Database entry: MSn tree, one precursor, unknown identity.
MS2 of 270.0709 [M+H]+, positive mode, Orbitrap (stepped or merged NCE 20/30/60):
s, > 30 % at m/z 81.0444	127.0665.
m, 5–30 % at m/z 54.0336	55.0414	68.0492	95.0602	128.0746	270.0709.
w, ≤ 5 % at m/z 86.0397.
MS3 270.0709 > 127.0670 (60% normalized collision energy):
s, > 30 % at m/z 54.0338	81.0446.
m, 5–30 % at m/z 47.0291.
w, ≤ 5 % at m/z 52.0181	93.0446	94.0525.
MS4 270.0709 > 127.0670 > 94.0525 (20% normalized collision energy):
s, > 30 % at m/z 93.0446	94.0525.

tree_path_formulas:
C11H13FN3O2S+ -(C5H5NO2S)-> C6H8FN2+ -(CH2F)-> C5H6N2+
1. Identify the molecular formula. C11H12FN3O2S
2. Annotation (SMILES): O=S(=O)(Cc1cnn(CCF)c1)c1ccccn1
